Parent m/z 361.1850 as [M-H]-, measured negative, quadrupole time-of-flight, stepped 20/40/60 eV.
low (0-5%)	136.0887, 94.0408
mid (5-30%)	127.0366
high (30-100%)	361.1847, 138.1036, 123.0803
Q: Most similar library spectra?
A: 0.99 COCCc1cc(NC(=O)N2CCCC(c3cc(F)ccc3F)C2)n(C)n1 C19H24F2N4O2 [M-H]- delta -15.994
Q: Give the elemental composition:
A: C19H24F2N4O
Q: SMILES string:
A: CCCc1cc(NC(=O)N2CCCC(c3cc(F)ccc3F)C2)n(C)n1
